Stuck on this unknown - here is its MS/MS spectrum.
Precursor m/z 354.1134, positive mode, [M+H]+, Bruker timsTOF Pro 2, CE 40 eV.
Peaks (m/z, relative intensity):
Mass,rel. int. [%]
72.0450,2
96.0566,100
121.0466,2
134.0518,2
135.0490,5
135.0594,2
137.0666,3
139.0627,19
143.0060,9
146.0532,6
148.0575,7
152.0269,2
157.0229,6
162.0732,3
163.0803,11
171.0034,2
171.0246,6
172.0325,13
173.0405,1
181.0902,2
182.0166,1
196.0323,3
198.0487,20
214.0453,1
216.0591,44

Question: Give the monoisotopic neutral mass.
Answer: 353.1055
Question: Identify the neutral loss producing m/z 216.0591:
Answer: C5H6N4O
Question: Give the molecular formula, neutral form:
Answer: C15H17ClFN5O2
Question: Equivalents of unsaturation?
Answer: 9
Question: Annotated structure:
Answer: Cn1cnc(CNC(=O)N2CCOC(c3ccc(F)c(Cl)c3)C2)n1
